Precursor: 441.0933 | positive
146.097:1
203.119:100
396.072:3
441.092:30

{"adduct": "[M+H]+", "formula": "C21H21BrN4O2", "fragments": "396.072 C20H19BrN3O+; 203.119 C12H15N2O+", "neutral_losses": "CH3NO (formamide (or NH3 + CO)) to 396.072", "smiles": "N1(Cc2nc(Cc3cccc(Br)c3)no2)CCC(C(N)=O)(c2ccccc2)C1", "instrument": "Bruker timsTOF Pro 2", "collision_energy": "20 eV", "ccs": "190.1"}
